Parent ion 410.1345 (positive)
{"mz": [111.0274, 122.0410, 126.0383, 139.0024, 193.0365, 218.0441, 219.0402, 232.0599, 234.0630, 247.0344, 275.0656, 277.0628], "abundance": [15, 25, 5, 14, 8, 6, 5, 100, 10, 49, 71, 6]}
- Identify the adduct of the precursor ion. [M+H]+
- Suggest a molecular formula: C22H20FN3O2S
- Which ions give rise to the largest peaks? 275.0656 C14H12FN2OS+; 247.0344 C12H8FN2OS+; 232.0599 C13H11FNS+; 219.0402 C11H8FN2S+; 218.0441 C12H9FNS+
- What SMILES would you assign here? C#CCN(Cc1ccco1)C(=O)NC1CCCc2nc(-c3ccc(F)cc3)sc21
- MS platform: Bruker timsTOF Pro 2
- Collision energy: 60 eV
- Collision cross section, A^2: 199.2
